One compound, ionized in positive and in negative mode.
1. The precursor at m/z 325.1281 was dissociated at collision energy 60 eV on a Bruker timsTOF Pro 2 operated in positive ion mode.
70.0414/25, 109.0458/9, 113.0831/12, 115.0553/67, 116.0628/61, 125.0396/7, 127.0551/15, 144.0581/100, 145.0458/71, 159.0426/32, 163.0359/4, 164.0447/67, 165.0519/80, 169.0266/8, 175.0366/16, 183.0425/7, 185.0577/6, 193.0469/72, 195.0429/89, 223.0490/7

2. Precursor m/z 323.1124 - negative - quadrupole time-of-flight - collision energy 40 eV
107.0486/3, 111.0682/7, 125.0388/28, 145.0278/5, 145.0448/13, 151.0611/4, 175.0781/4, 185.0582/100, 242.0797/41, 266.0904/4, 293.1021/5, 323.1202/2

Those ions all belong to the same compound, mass 324.1208 from 325.1281 as [M+H]+; 324.1197 from 323.1124 as [M-H]-.
formula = C15H15F3N4O
fragments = from the [M+H]+ precursor, 195.0429 C11H6F3+, 193.0469 C11H7F2O+, 159.0426 C8H6F3+, 113.0831 C4H9N4+, 70.0414 C2H4N3+
smiles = C1(C(=O)N(C)Cc2nnc[nH]2)CC1c1cccc(C(F)(F)F)c1
name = N-methyl-N-[(4H-1,2,4-triazol-3-yl)methyl]-2-[3-(trifluoromethyl)phenyl]cyclopropane-1-carboxamide
